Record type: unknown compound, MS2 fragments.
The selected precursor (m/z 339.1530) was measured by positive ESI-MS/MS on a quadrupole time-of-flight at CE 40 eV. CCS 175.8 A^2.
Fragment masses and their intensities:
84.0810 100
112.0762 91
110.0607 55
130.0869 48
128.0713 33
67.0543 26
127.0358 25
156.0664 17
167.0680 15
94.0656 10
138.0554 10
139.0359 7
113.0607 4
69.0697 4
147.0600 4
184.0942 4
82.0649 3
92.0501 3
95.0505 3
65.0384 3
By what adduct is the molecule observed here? [M+Na]+
Give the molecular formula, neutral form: C15H20N6O2
What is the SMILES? CNC(=O)NC(=O)CCN1CCN(c2cc(C#N)ccn2)CC1
